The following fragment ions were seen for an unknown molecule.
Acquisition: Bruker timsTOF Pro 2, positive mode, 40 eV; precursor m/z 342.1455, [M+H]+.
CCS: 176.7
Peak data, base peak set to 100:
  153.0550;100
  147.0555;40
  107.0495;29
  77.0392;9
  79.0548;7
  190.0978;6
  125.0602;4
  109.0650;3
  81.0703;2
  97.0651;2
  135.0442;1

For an [M+H]+ ion, the uncharged species has mass 342.1455 - 1.0073 = 341.1382 Da.
Accurate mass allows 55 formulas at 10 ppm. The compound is C18H19N3O4 (+2.0 ppm, 11 rings plus double bonds).
Observed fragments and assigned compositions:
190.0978 C10H12N3O+, loss of C8H8O3
153.0550 C8H9O3+, loss of C10H11N3O
147.0555 C8H7N2O+, loss of C10H13NO3
125.0602 C7H9O2+, loss of C11H11N3O2
107.0495 C7H7O+, loss of C11H13N3O3
79.0548 C6H7+, loss of C12H13N3O4
77.0392 C6H5+, loss of C12H15N3O4; phenyl
Bond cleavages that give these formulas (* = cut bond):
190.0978 *N(C)Cc1nc2ccccc2c(=O)[nH]1
153.0550 *C(C)c1cc(C)c(C(=O)O)o1
147.0555 *c1nc2ccccc2c(=O)[nH]1
107.0495 *c1oc(C(*)C)cc1C
Assigned: 3-methyl-5-(1-{methyl[(4-oxo-3,4-dihydroquinazolin-2-yl)methyl]amino}ethyl)furan-2-carboxylic acid / C18H19N3O4 / Cc1cc(C(C)N(C)Cc2nc3ccccc3c(=O)[nH]2)oc1C(=O)O
Isomeric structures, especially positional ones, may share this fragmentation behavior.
